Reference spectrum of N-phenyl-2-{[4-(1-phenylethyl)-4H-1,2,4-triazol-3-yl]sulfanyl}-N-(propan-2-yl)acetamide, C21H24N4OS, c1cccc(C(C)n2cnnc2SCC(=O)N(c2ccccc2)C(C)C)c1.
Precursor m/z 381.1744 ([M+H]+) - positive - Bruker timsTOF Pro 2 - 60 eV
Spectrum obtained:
70.0402 5 C2H4N3+
77.0386 23 C6H5+
79.0543 20 C6H7+
94.0652 25 C6H8N+
103.0546 17 C8H7+
104.0523 4 C4H10NS+
105.0701 100 C8H9+
106.0651 5 C7H8N+
114.0124 49 C3H4N3S+
132.0449 11 C8H6NO+
134.0606 3 C8H8NO+
134.0965 2 C9H12N+
142.0076 10 C4H4N3OS+
CCS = 193.1
